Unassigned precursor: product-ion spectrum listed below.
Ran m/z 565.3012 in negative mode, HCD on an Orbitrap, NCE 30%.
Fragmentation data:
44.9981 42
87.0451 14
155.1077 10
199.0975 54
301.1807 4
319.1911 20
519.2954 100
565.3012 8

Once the [M+HCOO]- adduct is accounted for, M = 565.3012 - 44.9982 = 520.3030 Da.
A 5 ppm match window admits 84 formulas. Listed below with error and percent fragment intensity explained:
C21H39F3N10S -0.4 ppm, 100%
C23H37FN10O3 -0.8 ppm, 100%
C29H44O8 -1.2 ppm, 100%
C26H36N10O2 +1.4 ppm, 100%
Parsimony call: C29H44O8 (-1.2 ppm, RDBE 8) beats C26H36N10O2, which covers the fragments equally but needs more heteroatom kinds.
Main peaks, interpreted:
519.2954 C29H43O8-, loss of formic acid from the adduct (CH2O2)
319.1911 C19H27O4-, loss of C11H18O6
199.0975 C10H15O4-, loss of C20H30O6
87.0451 C4H7O2-, loss of C26H38O8
44.9981 CHO2-, loss of C29H44O8
The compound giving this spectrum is Cyasterone, C29H44O8, SMILES CC1OC(=O)C(C)C1CC(O)C(C)(O)C1CCC2(O)C3=CC(=O)C4CC(O)C(O)CC4(C)C3CCC12C.
NP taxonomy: Terpenoids / Steroids / Ecdysteroids
